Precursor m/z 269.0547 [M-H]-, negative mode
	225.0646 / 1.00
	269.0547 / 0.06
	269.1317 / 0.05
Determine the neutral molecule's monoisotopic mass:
270.0616
Formula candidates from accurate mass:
C8H15ClN2O6 (+0.4 ppm), C12H9F3N2O2 (+1.3 ppm), C9H11ClN6O2 (-4.5 ppm); 19 CHNOPSFCl formulas within 5 ppm
Which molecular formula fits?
C12H9F3N2O2
Precursor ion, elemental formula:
C12H8F3N2O2-
Anyone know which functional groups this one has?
carboxylic acid, benzene ring, pyrazole, trifluoromethyl
Canonical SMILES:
Cc1cccc(-n2ncc(C(=O)O)c2C(F)(F)F)c1
Instrument:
Orbitrap ID-X
Energy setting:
NCE 15
